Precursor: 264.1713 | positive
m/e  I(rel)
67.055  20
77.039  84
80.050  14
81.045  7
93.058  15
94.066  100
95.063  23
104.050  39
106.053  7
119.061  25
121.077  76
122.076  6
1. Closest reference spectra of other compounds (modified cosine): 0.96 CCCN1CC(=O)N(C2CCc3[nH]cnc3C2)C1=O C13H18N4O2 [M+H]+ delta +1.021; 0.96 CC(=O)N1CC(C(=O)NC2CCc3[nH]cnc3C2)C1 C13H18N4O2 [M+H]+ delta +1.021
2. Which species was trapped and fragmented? [M+H]+
3. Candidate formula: C14H21N3O2
4. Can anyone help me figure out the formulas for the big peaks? 121.077 C7H9N2+, 119.061 C7H7N2+, 104.050 C7H6N+, 94.066 C6H8N+, 77.039 C6H5+
5. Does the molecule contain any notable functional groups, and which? amide; imidazole
6. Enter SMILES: O=C(NC1CCc2[nH]cnc2C1)C1(C)CCCOC1
7. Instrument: Bruker timsTOF Pro 2
8. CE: 60 eV
9. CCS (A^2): 166.8
